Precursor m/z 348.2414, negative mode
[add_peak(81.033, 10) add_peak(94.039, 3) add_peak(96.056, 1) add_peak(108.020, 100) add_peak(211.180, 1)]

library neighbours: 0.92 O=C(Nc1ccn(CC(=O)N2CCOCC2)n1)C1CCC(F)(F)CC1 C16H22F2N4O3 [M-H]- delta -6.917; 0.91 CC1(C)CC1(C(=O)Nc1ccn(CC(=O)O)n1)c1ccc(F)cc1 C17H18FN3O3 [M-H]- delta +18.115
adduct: [M-H]-
candidate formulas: C18H31N5O2 (+2.6 ppm), C13H32ClN9 (+5.0 ppm), C15H35N5O2S (-7.1 ppm); 11 CHNOPSFCl formulas within 10 ppm
formula: C18H31N5O2
precursor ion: C18H30N5O2-
fragments: 108.020 C4H2N3O-; 94.039 C4H4N3-; 81.033 C5H5O-
smiles: CNC(=O)Cn1cc(NC(=O)CNC2CCCCC2C(C)(C)C)cn1
name: 2-[(2-tert-butylcyclohexyl)amino]-N-{1-[(methylcarbamoyl)methyl]-1H-pyrazol-4-yl}acetamide
instrument: Bruker timsTOF Pro 2
collision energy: 60 eV
ccs: 196.4
